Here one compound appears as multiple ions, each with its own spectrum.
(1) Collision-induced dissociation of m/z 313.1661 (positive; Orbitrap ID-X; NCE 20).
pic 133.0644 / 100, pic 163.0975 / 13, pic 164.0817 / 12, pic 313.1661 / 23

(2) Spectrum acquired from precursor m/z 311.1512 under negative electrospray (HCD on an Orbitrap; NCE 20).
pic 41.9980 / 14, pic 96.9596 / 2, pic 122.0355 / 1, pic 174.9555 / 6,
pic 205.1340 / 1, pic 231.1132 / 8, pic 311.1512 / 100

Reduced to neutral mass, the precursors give 312.1588 from 313.1661 as [M+H]+; 312.1585 from 311.1512 as [M-H]-.
Which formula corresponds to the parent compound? C17H20N4O2. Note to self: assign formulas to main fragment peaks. from the [M-H]- precursor, 231.1132 C13H15N2O2-; 41.9980 CNO-. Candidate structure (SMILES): Cc1ccc(C(=O)NCCCNC(=O)c2cnccn2)cc1C. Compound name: N-{3-[(3,4-dimethylbenzoyl)amino]propyl}-2-pyrazinecarboxamide.
